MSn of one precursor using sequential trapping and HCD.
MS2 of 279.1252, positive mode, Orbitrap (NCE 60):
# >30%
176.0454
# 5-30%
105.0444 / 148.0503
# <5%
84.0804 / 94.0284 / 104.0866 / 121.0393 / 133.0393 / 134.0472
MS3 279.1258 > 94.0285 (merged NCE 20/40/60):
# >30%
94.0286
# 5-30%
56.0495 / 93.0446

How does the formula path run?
C13H16FN4O2+ -(C8H12FN3O)-> C5H4NO+
Which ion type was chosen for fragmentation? [M+H]+. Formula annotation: C13H15FN4O2. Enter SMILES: O=C1NCc2cc(NC(=O)N3CCCC(F)C3)cnc21.
